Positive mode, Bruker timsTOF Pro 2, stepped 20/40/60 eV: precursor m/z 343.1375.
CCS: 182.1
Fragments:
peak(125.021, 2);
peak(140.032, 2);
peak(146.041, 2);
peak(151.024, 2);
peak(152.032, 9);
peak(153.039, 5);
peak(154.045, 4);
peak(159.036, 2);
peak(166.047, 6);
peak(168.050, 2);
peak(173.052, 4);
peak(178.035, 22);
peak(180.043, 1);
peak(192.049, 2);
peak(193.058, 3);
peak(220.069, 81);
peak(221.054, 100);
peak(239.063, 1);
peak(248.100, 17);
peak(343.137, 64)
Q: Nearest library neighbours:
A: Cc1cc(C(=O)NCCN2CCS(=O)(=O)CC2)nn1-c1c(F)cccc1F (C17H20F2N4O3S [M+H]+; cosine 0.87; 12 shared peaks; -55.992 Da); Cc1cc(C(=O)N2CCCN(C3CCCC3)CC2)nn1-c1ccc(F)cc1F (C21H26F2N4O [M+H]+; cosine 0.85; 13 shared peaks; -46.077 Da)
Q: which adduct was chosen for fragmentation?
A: [M+H]+
Q: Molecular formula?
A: C18H16F2N4O
Q: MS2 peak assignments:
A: 248.100 C13H12F2N3+, 221.054 C11H7F2N2O+, 220.069 C11H8F2N3+, 193.058 C10H7F2N2+, 178.035 C9H4F2N2+
Q: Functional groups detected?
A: amide, benzene ring, pyridine, pyrazole, aryl fluoride
Q: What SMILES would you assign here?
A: CCN(C(=O)c1cc(C)n(-c2ccc(F)cc2F)n1)c1cccnc1
